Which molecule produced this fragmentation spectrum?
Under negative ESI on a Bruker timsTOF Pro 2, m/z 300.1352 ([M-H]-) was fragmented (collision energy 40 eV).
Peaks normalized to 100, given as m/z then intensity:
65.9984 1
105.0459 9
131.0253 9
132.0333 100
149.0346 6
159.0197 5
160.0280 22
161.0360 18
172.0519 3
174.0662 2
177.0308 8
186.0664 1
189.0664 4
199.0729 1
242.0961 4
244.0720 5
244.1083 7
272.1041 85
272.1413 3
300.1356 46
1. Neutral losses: C2H4 (ethylene) to 272.1041
2. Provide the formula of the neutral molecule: C16H19N3O3
3. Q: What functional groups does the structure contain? amide, morpholine, furan, pyrazole
4. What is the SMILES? O=C(c1cc(-c2ccoc2)n[nH]1)N1CCOCC1C1CCC1
5. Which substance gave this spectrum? 3-cyclobutyl-4-[3-(furan-3-yl)-1H-pyrazole-5-carbonyl]morpholine
